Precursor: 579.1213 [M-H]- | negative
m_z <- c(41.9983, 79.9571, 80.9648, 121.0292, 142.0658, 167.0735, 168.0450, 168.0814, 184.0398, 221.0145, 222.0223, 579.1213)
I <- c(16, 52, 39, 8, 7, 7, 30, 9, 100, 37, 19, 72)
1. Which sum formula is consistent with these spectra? C32H24N2O7S
2. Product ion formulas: 222.0223 C10H8NO3S-, 168.0814 C12H10N-, 168.0450 C11H6NO-, 142.0658 C10H8N-, 121.0292 C7H5O2-, 80.9648 HO3S-, 79.9571 O3S-, 41.9983 CNO-
3. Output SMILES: c1(-c2ccc(NC(=O)c3ccc(C(=O)OC)cc3)cc2)ccc(C(=O)Nc2cccc3cccc(S(=O)(=O)O)c23)cc1
4. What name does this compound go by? DRI-C21045
5. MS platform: Orbitrap ID-X, MSn scans merged into one pseudo-MS2
6. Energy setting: merged NCE 20/40/60
